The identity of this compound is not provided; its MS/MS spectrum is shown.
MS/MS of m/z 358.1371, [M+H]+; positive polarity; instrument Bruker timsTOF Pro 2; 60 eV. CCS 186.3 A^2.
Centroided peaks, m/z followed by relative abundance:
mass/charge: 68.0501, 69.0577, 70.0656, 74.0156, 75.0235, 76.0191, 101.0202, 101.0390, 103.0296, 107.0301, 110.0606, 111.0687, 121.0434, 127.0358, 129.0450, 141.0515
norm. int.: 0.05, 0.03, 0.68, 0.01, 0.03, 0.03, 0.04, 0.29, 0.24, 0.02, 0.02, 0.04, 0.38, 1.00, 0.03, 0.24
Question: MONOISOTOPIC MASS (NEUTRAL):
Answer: 357.1289
Question: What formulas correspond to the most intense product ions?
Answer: 127.0358 C7H5F2+, 121.0434 C8H6F+, 70.0656 C4H8N+
Question: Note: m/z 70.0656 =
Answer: C4H8N+
Question: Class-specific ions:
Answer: 70.0656 = pyrrolinium (proline/pyrrolidine immonium)
Question: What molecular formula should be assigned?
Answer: C19H17F2N3O2
Question: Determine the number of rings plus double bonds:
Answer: 12
Question: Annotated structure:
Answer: c1cc(C#N)cnc1OC1CCN(C(=O)CCc2ccc(F)cc2F)C1
